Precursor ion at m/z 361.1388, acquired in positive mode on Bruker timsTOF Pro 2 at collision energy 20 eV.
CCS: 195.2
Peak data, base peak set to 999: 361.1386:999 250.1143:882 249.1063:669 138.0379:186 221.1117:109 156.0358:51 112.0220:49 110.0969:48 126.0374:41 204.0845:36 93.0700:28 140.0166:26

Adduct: [M+H]+
Neutral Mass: 360.1308
Precursor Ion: C19H22FN2O2S+
Fragments: 112.0220 C5H6NS+; 110.0969 C7H12N+
Formula: C19H21FN2O2S
Rdbe: 10
Groups: amide; benzene ring; thiazole; aryl fluoride
Smiles: Cc1nc(COc2ccc(F)cc2)sc1C(=O)NCC1(C2CC2)CC1
Name: N-({[1,1'-bi(cyclopropane)]-1-yl}methyl)-2-[(4-fluorophenoxy)methyl]-4-methyl-1,3-thiazole-5-carboxamide
